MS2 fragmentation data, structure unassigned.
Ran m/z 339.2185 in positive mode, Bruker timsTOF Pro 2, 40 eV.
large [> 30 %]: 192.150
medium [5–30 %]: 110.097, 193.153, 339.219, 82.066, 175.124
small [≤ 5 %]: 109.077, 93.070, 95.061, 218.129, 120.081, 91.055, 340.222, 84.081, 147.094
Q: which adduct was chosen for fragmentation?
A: [M+H]+
Q: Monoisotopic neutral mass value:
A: 338.2107
Q: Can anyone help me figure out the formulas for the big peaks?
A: 192.150 C11H18N3+, 175.124 C11H15N2+, 110.097 C7H12N+, 109.077 C6H9N2+, 82.066 C5H8N+
Q: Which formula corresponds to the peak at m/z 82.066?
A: C5H8N+
Q: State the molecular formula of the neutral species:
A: C20H26N4O
Q: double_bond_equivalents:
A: 10
Q: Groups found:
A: urea, benzene ring, piperidine, pyrrolidine, pyrazole
Q: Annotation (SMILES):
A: Cc1ccc(NC(=O)N2C3CCC2CC(c2ccnn2C)C3)c(C)c1
